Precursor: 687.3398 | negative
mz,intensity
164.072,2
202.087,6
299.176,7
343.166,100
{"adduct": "[2M-H]-", "formula": "C19H24N2O4", "fragments": "343.166 C19H23N2O4-, 299.176 C18H23N2O2-, 202.087 C12H12NO2-", "smiles": "O=C(NC(Cc1ccccc1)C(=O)O)C1CC(=O)N(C2CCCC2)C1", "instrument": "Bruker timsTOF Pro 2", "collision_energy": "40 eV", "ccs": "260.4"}
